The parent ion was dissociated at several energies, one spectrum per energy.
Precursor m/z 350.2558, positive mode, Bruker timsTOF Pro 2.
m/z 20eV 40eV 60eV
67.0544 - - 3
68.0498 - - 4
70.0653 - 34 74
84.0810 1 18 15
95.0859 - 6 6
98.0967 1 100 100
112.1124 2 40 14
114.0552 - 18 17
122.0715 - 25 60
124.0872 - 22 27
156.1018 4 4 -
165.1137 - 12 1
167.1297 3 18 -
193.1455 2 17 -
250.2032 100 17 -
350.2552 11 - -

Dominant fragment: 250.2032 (C13H24N5+) at low energy, 98.0967 (C6H12N+) at high energy.
1. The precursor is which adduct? [M+H]+
2. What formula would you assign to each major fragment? 250.2032 C13H24N5+, 193.1455 C10H17N4+, 167.1297 C8H15N4+, 165.1137 C8H13N4+, 124.0872 C6H10N3+, 122.0715 C6H8N3+, 114.0552 C5H8NO2+, 112.1124 C7H14N+
3. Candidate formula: C18H31N5O2
4. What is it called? tert-butyl 2-[2-({5H,6H,7H,8H-[1,2,4]triazolo[1,5-a]pyridin-8-yl}amino)propyl]pyrrolidine-1-carboxylate
5. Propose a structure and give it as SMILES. CC(CC1CCCN1C(=O)OC(C)(C)C)NC1CCCn2ncnc21
